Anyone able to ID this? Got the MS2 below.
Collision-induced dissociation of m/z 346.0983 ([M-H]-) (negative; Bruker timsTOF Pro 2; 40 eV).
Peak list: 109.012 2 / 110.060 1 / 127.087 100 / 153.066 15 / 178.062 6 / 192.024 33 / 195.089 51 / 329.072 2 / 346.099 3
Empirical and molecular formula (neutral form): C15H17N5O3S. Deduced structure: NC(=O)C1CCCN(C(=O)Nc2nnc(C=Cc3ccco3)s2)C1.
